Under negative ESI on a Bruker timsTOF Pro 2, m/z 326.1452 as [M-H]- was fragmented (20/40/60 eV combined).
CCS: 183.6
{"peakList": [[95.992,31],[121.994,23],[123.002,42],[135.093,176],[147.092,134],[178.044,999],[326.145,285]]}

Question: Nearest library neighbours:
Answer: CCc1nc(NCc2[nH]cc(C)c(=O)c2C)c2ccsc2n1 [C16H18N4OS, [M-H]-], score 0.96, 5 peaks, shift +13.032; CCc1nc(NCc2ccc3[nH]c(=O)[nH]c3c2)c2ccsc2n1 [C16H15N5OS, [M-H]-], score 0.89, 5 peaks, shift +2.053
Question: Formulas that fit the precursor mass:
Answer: C17H21N5S (+2.2 ppm), C16H23ClFN3O (+3.4 ppm), C17H18FN5O (+9.0 ppm); 35 CHNOPSFCl formulas within 10 ppm
Question: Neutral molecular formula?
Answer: C17H21N5S
Question: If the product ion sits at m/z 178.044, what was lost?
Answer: C9H12N2
Question: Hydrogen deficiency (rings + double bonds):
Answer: 10
Question: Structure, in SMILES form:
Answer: CCc1nc(N2CCCC2c2nc(C)c(C)[nH]2)c2ccsc2n1
